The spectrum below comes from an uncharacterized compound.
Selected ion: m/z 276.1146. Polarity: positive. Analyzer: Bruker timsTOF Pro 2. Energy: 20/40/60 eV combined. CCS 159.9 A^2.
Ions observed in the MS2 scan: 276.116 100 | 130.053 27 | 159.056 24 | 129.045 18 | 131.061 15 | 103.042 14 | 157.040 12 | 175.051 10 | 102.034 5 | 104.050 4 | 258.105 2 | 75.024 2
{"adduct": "[M+H]+", "neutral_mass": "275.1070", "precursor_ion": "C14H15FN3O2+", "fragments": "131.061 C8H7N2+; 130.053 C8H6N2+; 129.045 C8H5N2+; 102.034 C4H5FNO+", "formula": "C14H14FN3O2", "rdbe": "9", "groups": "amide; alcohol; pyridine; pyrrolidine", "name": "[(2S,4S)-4-fluoro-1-(1,6-naphthyridine-4-carbonyl)pyrrolidin-2-yl]methanol", "smiles": "O=C(c1ccnc2ccncc12)N1CC(F)CC1CO"}
